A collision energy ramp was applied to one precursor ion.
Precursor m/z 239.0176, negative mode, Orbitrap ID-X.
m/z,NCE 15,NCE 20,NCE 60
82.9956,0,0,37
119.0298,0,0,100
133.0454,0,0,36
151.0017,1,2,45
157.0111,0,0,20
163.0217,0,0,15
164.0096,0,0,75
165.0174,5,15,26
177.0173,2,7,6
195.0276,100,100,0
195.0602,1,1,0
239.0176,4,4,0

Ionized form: [M-H]-
Which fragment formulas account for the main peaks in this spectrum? 195.0276 C10H8FOS-; 165.0174 C9H6FS-; 164.0096 C9H5FS-; 163.0217 C9H7OS-; 157.0111 C10H5S-; 151.0017 C8H4FS-
Which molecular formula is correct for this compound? C11H9FO3S
What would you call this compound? 4-fluoro-3-(methoxymethyl)-1-benzothiophene-2-carboxylic acid
Can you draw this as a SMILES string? COCc1c(C(=O)O)sc2cccc(F)c12
